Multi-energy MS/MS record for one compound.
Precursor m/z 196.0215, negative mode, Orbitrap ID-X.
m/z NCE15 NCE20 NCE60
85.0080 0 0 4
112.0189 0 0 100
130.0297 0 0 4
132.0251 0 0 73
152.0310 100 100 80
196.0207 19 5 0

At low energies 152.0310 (C8H4F2N-) dominates the spectrum; 112.0189 (C8H2N-) does so at high energies.
Determine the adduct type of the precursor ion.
[M-H]-
Neutral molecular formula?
C9H5F2NO2
Identity:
4,5-DIFLUORO-1H-INDOLE-2-CARBOXYLIC ACID
Output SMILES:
O=C(O)c1cc2c(F)c(F)ccc2[nH]1
